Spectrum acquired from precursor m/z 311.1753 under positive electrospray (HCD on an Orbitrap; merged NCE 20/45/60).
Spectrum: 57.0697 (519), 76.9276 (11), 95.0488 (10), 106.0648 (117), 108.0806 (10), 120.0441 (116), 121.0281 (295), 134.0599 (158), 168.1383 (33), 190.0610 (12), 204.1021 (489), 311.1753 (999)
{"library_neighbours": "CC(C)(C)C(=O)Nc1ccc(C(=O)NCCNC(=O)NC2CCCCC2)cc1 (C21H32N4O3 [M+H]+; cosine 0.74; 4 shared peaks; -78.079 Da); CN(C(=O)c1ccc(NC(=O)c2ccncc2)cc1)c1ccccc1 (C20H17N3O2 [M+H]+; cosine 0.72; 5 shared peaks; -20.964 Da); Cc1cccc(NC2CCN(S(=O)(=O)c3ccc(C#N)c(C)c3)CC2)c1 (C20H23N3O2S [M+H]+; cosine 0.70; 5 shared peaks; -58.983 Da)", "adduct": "[M+H]+", "candidate_formulas": "C19H22N2O2 (-0.3 ppm), C16H26ClF3 (+1.6 ppm), C12H22N8S (-2.5 ppm), C14H22F4N2O (+3.9 ppm), C12H19FN8O (+4.6 ppm); 13 CHNOPSFCl formulas within 5 ppm", "formula": "C19H22N2O2", "fragments": "204.1021 C12H14NO2+, 134.0599 C8H8NO+, 120.0441 C7H6NO+, 106.0648 C7H8N+, 57.0697 C4H9+", "diagnostic_ions": "57.0697 = butyl cation", "smiles": "CN(C(=O)c1ccc(NC(=O)C(C)(C)C)cc1)c1ccccc1"}
